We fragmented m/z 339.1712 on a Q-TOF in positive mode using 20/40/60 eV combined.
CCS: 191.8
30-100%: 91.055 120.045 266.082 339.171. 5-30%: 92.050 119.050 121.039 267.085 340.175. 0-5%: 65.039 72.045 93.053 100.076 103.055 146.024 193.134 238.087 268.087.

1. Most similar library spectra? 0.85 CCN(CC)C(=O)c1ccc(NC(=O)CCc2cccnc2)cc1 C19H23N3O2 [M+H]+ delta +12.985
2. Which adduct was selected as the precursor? [M+H]+
3. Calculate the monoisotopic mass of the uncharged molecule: 338.1630
4. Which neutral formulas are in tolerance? C20H22N2O3 (+2.6 ppm), C10H23FN8O2S (-2.8 ppm), C19H27ClO3 (-2.8 ppm); 45 CHNOPSFCl formulas within 10 ppm
5. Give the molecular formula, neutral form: C20H22N2O3
6. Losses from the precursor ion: C4H11N (diethylamine) to 266.082
7. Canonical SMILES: c1cc(NC(=O)C2Cc3ccccc3O2)ccc1C(=O)N(CC)CC
